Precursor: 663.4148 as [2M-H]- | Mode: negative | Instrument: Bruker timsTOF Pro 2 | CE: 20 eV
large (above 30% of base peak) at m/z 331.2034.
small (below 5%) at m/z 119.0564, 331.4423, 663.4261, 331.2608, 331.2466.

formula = C19H28N2O3
rdbe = 7
